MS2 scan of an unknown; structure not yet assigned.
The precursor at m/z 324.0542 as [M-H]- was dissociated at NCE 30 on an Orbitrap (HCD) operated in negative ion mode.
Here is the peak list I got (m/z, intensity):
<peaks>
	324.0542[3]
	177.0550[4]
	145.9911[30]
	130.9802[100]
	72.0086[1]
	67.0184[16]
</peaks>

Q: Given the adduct [M-H]-, what is the neutral mass? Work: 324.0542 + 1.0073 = 325.0615 Da.
Neutral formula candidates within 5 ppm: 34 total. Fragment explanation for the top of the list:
C12H17F2NO3S2 -1.0 ppm, 100%
C9H16ClN5O4S +1.0 ppm, 100%
C14H15NO6S -1.6 ppm, 100%
C7H18ClF2N5OS2 +1.7 ppm, 89%
C9H15F4NO5S +2.4 ppm, 100%
Coverage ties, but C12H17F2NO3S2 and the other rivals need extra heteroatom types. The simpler C14H15NO6S is right (-1.6 ppm; RDBE 8).
Taking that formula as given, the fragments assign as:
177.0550 C10H9O3-, loss of C4H5NO3S
145.9911 C4H4NO3S-, loss of C10H10O3
130.9802 C4H3O3S-, loss of C10H11NO3
67.0184 C4H3O-, loss of C10H11NO5S
Fragment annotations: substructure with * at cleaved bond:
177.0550 *C(Cc1cccc(OC)c1)C(=O)O
145.9911 *NS(=O)(=O)c1ccoc1
130.9802 *S(=O)(=O)c1ccoc1
67.0184 *c1ccoc1
Output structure COc1cccc(CC(NS(=O)(=O)c2ccoc2)C(=O)O)c1, formula C14H15NO6S.
